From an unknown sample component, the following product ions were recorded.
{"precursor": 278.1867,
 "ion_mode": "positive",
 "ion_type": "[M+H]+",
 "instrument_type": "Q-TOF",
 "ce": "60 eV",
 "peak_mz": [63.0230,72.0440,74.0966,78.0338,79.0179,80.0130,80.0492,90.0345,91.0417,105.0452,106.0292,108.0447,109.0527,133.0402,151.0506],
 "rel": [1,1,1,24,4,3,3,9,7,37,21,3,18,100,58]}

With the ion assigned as [M+H]+, the free molecule has mass 278.1867 - 1.0073 = 277.1794.
Neutral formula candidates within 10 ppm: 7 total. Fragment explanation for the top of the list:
C8H23N9S -1.0 ppm, 0%
C15H23N3O2 +1.4 ppm, 99%
C12H24FN3O3 -2.7 ppm, 0%
C10H24ClN7 +4.5 ppm, 0%
C8H20FN9O +7.0 ppm, 9%
C15H23N3O2 explains the most fragment signal, so it is taken as the formula (+1.4 ppm, 6 rings plus double bonds).
Product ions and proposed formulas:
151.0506 C7H7N2O2+, loss of C8H17N
133.0402 C7H5N2O+, loss of C8H19NO
109.0527 C6H7NO+, loss of C9H17N2O
106.0292 C6H4NO+, loss of C9H20N2O
105.0452 C6H5N2+, loss of C9H19NO2
91.0417 C6H5N+, loss of C9H19N2O2
90.0345 C6H4N+, loss of C9H20N2O2
79.0179 C5H3O+, loss of C10H21N3O
78.0338 C5H4N+, loss of C10H20N2O2
Substructures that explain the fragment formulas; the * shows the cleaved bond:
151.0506 *Oc1ccc(CNC(*)=O)cn1
133.0402 *C(=O)NCc1ccc(*)nc1
105.0452 *NCc1ccc(*)nc1
91.0417 *Cc1ccc(*)nc1
Spectrum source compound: O=C(NCc1ccc(OCC2CC2)nc1)N(CC)CC, C15H23N3O2.
